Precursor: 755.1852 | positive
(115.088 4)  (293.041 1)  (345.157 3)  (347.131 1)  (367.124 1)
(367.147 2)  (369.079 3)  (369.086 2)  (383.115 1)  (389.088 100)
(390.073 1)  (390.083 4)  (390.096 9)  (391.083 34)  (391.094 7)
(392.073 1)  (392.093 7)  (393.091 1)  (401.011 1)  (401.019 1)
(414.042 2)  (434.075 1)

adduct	[2M+Na]+
neutral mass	366.0982
formula	C17H19ClN2O5
precursor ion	C34H38Cl2N4NaO10+
smiles	CC(C)N1C(=O)CC(NC(=O)Cc2cc(Cl)c3c(c2)OCCO3)C1=O
instrument	Bruker timsTOF Pro 2
collision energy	40 eV
ccs	264.4
